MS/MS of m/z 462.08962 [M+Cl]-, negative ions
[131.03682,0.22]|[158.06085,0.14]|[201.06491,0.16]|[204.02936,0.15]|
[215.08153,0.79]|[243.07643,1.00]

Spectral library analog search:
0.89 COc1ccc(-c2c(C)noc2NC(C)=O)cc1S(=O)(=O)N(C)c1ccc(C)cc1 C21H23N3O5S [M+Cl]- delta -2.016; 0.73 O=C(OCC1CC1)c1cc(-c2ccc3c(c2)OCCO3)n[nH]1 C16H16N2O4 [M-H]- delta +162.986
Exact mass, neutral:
427.1202
Formulas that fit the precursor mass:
C21H21N3O5S (+0.1 ppm), C16H24F3N3O3S2 (-2.1 ppm), C22H17N7OS (-3.1 ppm), C13H26Cl2F3N5OS (+3.5 ppm); 106 CHNOPSFCl formulas within 5 ppm
Which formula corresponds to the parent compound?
C21H21N3O5S
Determine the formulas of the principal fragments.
243.07643 C13H11N2O3-, 215.08153 C12H11N2O2-, 158.06085 C10H8NO-
Annotated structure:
c1cccc2c1CCN2S(=O)(=O)c1cc(-c2c(C)noc2NC(C)=O)ccc1OC
State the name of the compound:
N-{4-[3-(2,3-DIHYDRO-1H-INDOLE-1-SULFONYL)-4-METHOXYPHENYL]-3-METHYL-1,2-OXAZOL-5-YL}ACETAMIDE
Instrument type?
Orbitrap ID-X
Which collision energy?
60% (normalized)
